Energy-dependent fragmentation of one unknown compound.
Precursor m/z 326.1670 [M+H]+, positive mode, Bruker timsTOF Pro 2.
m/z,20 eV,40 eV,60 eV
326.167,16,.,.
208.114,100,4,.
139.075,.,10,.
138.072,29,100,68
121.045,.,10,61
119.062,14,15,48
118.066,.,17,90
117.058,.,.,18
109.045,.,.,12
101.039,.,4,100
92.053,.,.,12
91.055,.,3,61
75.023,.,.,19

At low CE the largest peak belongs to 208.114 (C12H15FNO+); by high CE, 101.039 (C8H5+) is largest.
Question: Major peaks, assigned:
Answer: 208.114 C12H15FNO+, 138.072 C8H9FN+, 121.045 C8H6F+, 118.066 C8H8N+, 117.058 C8H7N+, 109.045 C7H6F+, 101.039 C8H5+, 91.055 C7H7+
Question: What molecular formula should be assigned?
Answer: C19H20FN3O
Question: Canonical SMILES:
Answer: c12ccccc1ncn2CC(NC(=O)CCC)c1ccc(F)cc1
